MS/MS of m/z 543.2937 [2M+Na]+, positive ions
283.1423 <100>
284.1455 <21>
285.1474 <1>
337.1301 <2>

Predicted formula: C15H20N2O2. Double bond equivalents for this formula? 7. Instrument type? Bruker timsTOF Pro 2. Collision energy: 20 eV. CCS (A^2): 239.8.
